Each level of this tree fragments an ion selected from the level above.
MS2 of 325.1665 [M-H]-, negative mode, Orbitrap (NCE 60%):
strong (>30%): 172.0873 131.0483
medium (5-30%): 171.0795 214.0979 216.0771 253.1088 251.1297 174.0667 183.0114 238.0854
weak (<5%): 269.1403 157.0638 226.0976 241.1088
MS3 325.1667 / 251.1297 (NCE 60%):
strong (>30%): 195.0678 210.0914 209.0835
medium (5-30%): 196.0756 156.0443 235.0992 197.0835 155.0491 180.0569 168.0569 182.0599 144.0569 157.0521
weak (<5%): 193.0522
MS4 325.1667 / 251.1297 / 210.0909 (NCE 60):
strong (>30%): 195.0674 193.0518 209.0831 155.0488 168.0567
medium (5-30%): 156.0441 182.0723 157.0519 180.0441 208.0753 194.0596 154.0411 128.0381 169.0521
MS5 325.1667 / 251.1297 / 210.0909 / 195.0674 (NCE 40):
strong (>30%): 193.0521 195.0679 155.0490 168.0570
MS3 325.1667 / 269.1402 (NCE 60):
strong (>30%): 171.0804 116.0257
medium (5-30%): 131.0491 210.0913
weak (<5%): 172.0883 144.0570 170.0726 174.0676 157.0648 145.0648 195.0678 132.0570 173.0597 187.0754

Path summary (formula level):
C18H21N4O2-, minus C3H6O2 gives C15H15N4-, minus C3H5 gives C12H10N4-, minus CH3 gives C11H7N4-
C18H21N4O2-, minus C3H4O gives C15H17N4O-
Question: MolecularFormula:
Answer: C18H22N4O2
Question: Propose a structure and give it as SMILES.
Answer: C1CCC12COCCN2C(=O)c1ccnc2nc(CC3CC3)[nH]c12
